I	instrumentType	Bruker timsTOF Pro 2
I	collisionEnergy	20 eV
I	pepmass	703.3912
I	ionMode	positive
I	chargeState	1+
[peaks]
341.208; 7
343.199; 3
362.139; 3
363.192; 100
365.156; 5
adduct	[2M+Na]+
neutral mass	340.2012
formula	C18H24N6O
precursor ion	C36H48N12NaO2+
